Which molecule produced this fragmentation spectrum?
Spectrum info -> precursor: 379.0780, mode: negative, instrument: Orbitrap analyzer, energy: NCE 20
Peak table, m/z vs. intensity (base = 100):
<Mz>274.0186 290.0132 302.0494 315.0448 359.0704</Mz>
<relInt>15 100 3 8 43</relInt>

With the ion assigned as [M-H]-, the free molecule has mass 379.0780 + 1.0073 = 380.0853.
Taking C18H13FN6OS from the 85 candidates at 5 ppm (-0.7 ppm error, RDBE 15).
Consistent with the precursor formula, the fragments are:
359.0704 C18H11N6OS-, loss of hydrogen fluoride (FH)
315.0448 C16H7N6S-, loss of C2H5FO
274.0186 C14H4N5S-, loss of C4H8FNO
ID: N#Cc1ccc(-c2c(-c3ncn[nH]3)sc(N3CCOCC3)c2C#N)c(F)c1  FORMULA: C18H13FN6OS
Is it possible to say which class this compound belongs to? Thiophenes / Aminothiophenes
